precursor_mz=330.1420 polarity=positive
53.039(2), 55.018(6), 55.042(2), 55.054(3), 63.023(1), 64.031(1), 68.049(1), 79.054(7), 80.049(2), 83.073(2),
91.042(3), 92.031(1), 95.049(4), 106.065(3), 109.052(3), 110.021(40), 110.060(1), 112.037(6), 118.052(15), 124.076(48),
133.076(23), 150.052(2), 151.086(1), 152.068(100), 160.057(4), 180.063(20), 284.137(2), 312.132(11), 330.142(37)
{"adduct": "[M+H]+", "formula": "C15H18F3N3O2", "precursor_ion": "C15H19F3N3O2+", "fragments": "312.132 C15H17F3N3O+, 180.063 C7H9F3NO+, 152.068 C6H9F3N+, 133.076 C8H9N2+, 118.052 C7H6N2+, 112.037 C3H5F3N+, 110.021 C3H3F3N+, 55.018 C3H3O+", "neutral_losses": "H2O (water) to 312.132", "rdbe": "7", "smiles": "CCc1ccnc(C(=O)NC2CCCN(CC(F)(F)F)C2=O)c1", "instrument": "Orbitrap ID-X, MSn scans merged into one pseudo-MS2", "collision_energy": "merged NCE 20/30/40/60"}
